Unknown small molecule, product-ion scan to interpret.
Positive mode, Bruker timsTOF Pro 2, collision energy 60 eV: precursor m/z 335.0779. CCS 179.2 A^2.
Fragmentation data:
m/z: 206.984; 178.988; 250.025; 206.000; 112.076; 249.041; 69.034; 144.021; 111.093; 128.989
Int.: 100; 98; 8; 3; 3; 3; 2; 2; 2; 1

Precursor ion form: [M+H]+
Monoisotopic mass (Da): 334.0696
Which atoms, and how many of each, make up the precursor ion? C14H15ClF3N2O2+
Interpreted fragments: 250.025 C10H8ClF3NO+, 206.000 C10H5ClNO2+, 178.988 C7H3ClF3+
Which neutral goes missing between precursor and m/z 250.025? C4H7NO
What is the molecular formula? C14H14ClF3N2O2
Which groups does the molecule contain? amide; benzene ring; trifluoromethyl; aryl chloride
Proposed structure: O=C(NCCNC(=O)C1CC1)c1cc(Cl)cc(C(F)(F)F)c1
